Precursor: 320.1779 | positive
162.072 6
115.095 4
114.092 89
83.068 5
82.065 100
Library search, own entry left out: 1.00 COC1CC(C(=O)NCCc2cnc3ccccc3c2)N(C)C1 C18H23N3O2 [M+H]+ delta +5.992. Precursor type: [M+H]+. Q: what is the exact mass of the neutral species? 319.1696. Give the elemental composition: C17H22FN3O2. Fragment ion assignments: 162.072 C10H9FN+; 114.092 C6H12NO+; 82.065 C5H8N+. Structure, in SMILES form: COC1CC(C(=O)NCCc2c[nH]c3cc(F)ccc23)N(C)C1. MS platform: Bruker timsTOF Pro 2. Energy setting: 40 eV. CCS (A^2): 171.8.
